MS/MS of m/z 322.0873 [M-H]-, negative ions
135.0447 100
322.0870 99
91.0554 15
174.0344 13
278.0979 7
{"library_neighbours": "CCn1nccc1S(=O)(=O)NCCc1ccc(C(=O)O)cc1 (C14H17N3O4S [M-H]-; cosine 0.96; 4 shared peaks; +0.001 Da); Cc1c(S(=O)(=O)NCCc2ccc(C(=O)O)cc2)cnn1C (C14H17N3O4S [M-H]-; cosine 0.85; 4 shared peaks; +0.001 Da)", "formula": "C14H17N3O4S", "groups": "carboxylic acid; sulfonamide; benzene ring; pyrazole", "smiles": "Cc1cnn(C)c1S(=O)(=O)NCCc1ccc(C(=O)O)cc1", "name": "4-[2-(1,4-dimethyl-1H-pyrazole-5-sulfonamido)ethyl]benzoic acid", "instrument": "Bruker timsTOF Pro 2", "collision_energy": "20/40/60 eV combined", "ccs": "168.8"}
